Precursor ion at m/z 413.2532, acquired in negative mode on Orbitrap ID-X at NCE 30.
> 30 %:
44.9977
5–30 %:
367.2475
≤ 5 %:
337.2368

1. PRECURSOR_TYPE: [M+HCOO]-
2. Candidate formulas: C15H29FN10 (-2.9 ppm), C19H35F3O3 (+3.2 ppm), C21H36O5 (-3.5 ppm); 12 CHNOPSFCl formulas within 5 ppm
3. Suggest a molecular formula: C21H36O5
4. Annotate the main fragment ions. 367.2475 C21H35O5-
5. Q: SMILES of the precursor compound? CC12CCC(O)CC1CCC1C2C(O)CC2(C)C1CCC2(O)C(O)CO
6. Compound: Cortol
